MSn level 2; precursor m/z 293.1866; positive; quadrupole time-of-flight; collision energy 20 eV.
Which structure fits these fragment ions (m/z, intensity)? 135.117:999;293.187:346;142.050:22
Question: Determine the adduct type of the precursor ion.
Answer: [M+H]+
Question: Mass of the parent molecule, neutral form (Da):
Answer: 292.1787
Question: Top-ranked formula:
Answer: C16H24N2O3
Question: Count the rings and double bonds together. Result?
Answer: 6
Question: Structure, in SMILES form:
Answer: O=C(CCN1CCOC1=O)NC12CC3CC(CC(C3)C1)C2
Question: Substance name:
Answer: N-(adamantan-1-yl)-3-(2-oxo-1,3-oxazolidin-3-yl)propanamide
